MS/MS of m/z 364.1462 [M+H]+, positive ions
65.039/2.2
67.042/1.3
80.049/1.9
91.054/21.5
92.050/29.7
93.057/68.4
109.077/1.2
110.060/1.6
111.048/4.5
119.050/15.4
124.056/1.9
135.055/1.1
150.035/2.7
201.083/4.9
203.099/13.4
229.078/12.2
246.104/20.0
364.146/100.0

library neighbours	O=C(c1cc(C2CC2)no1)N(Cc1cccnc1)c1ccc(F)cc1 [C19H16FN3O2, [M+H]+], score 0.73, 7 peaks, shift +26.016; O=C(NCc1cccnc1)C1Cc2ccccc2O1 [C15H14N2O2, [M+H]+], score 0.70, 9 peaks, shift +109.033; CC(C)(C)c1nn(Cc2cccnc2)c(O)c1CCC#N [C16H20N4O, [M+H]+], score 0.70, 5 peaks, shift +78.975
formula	C21H18FN3O2
fragments	246.104 C13H13FN3O+; 229.078 C13H10FN2O+; 203.099 C12H12FN2+; 201.083 C12H10FN2+; 119.050 C8H7O+; 93.057 C6H7N+; 92.050 C6H6N+; 91.054 C7H7+
diagnostic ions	91.054 = benzyl/tropylium
groups	urea, benzene ring, pyridine, aryl fluoride
smiles	c1ncccc1CN(C(=O)NC1COc2ccccc21)c1ccc(F)cc1
instrument	Bruker timsTOF Pro 2
collision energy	stepped 20/40/60 eV
ccs	187.9
